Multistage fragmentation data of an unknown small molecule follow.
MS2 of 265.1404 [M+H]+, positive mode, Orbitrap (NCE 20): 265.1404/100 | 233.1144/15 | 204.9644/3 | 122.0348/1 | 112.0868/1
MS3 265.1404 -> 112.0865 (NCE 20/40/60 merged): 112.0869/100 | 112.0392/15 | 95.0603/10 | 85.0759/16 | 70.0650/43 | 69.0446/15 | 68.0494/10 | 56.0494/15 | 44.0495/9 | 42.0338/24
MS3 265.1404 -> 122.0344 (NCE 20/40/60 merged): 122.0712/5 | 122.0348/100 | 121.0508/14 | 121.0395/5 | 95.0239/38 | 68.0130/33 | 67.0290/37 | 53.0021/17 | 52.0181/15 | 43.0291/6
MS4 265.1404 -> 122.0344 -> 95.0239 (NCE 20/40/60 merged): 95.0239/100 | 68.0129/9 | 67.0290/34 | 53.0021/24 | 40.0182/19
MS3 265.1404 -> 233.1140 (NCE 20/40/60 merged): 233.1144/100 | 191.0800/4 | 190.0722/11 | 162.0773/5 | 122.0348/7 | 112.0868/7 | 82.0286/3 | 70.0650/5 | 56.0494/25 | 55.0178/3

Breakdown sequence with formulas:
C11H17N6O2+ -(CH4O)-> C10H13N6O+
Formula: C11H16N6O2
Smiles: COCc1cc(=O)n2[nH]c(N3CCNCC3)nc2n1
